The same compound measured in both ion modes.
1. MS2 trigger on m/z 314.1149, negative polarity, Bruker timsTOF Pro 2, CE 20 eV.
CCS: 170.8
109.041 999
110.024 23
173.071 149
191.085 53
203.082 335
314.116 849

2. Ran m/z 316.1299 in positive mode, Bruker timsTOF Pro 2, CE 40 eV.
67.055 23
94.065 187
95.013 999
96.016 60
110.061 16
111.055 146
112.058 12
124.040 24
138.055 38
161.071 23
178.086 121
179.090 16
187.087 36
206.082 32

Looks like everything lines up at 315.1222 from 314.1149 as [M-H]-, 315.1226 from 316.1299 as [M+H]+ neutral.
Give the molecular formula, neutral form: C16H17N3O4
What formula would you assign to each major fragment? from the [M+H]+ precursor, 178.086 C10H12NO2+, 138.055 C7H8NO2+, 111.055 C5H7N2O+, 95.013 C5H3O2+, 94.065 C6H8N+
Can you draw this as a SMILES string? O=C(Nc1ncccc1O)C1CCCN(C(=O)c2ccco2)C1
Known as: 1-(furan-2-carbonyl)-N-(3-hydroxypyridin-2-yl)piperidine-3-carboxamide
